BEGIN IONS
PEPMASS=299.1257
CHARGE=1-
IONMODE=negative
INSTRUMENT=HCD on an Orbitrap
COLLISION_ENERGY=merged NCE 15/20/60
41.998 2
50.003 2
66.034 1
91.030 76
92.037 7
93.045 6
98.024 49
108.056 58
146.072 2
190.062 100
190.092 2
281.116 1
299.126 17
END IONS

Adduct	[M-H]-
Formula	C14H16N6O2
Diagnostic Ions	41.998 = cyanate
Smiles	O=C(CCC(=O)NN=Cc1ccc[nH]1)NN=Cc1ccc[nH]1
